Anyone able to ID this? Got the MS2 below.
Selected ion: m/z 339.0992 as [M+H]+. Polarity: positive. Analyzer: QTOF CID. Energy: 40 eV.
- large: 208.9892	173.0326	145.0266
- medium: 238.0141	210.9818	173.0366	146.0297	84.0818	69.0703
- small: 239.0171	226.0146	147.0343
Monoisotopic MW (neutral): 338.0912. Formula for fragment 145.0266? C7H4F3+. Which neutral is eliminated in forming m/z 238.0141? C5H11NO. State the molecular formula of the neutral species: C13H17F3N2O3S. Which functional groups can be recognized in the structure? amide, sulfonamide, benzene ring, trifluoromethyl. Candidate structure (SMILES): CCC(C)C(NS(=O)(=O)c1cccc(C(F)(F)F)c1)C(N)=O.
